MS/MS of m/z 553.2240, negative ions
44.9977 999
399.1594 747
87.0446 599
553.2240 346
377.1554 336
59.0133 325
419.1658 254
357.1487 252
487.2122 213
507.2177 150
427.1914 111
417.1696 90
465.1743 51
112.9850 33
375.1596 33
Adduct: [M+HCOO]-
Neutral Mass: 508.2273
Formula: C27H34F2O7
Fragments: 507.2177 C27H33F2O7-, 487.2122 C27H32FO7-, 465.1743 C24H27F2O7-, 87.0446 C4H7O2-, 59.0133 C2H3O2-, 44.9977 CHO2-
Rdbe: 10
Class: Steroids and steroid derivatives / Pregnane steroids
Smiles: CCCC(=O)OC1(C(=O)COC(C)=O)CCC2C3CC(F)C4=CC(=O)C=CC4(C)C3(F)C(O)CC21C
Name: difluprednate
Instrument: Orbitrap ID-X
Collision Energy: NCE 20
